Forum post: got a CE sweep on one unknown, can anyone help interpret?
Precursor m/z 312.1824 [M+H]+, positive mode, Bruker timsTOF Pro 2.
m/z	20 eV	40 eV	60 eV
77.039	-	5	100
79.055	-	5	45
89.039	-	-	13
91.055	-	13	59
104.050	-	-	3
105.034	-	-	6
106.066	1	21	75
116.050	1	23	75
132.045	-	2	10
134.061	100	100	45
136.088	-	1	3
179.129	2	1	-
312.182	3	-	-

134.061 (C8H8NO+) rules the low-energy spectrum, and 77.039 (C6H5+) rules the high-energy one.
1. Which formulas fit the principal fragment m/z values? 134.061 C8H8NO+, 116.050 C8H6N+, 106.066 C7H8N+, 91.055 C7H7+, 89.039 C7H5+, 79.055 C6H7+, 77.039 C6H5+
2. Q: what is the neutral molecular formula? C17H21N5O
3. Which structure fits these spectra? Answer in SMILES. N(C)c1ccccc1C(=O)N1CCN(c2nccnc2C)CC1
